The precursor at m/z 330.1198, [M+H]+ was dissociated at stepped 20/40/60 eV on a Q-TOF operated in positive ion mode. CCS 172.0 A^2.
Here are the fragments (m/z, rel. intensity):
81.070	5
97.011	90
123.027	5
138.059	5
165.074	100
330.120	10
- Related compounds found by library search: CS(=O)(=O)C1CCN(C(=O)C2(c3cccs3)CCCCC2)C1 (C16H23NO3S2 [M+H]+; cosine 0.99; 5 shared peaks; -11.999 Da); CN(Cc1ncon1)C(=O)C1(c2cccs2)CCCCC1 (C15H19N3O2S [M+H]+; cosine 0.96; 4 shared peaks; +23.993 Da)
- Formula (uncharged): C15H23NO3S2
- Which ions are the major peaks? 165.074 C10H13S+; 97.011 C5H5S+; 81.070 C6H9+
- Annotated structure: CS(=O)(=O)CCCNC(=O)C1(c2cccs2)CCCCC1
- Compound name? N-(3-methanesulfonylpropyl)-1-(thiophen-2-yl)cyclohexane-1-carboxamide
